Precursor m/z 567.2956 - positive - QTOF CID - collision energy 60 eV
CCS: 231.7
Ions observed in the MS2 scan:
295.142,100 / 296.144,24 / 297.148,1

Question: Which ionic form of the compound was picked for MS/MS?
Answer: [2M+Na]+
Question: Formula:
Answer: C16H20N2O2
